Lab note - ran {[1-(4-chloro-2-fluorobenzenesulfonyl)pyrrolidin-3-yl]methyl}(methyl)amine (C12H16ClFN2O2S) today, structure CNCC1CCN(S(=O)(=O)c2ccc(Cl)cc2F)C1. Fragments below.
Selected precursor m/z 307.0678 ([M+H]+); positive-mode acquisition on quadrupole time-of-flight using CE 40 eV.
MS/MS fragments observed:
# 30-100%
144.986 / 192.953 [C6H3ClFO2S+]
# 5-30%
82.066 [C5H8N+] / 83.074 [C5H9N+] / 128.991 [C6H3ClF+] / 156.997 / 221.979 [C7H6ClFNO2S+] / 276.026 [C11H12ClFNO2S+]
# 0-5%
96.082 [C6H10N+] / 116.991
CCS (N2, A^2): 164.0
